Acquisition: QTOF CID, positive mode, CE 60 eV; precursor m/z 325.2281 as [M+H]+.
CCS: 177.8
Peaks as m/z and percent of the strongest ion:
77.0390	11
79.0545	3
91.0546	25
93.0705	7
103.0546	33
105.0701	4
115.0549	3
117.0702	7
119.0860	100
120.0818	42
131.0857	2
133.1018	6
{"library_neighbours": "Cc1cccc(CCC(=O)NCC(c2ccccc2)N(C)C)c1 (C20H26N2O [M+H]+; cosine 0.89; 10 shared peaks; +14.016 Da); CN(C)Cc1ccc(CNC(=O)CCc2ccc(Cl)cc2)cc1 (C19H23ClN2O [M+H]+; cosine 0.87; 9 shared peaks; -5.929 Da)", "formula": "C21H28N2O", "smiles": "Cc1ccc(CCC(=O)NCC(c2ccccc2)N(C)C)c(C)c1"}
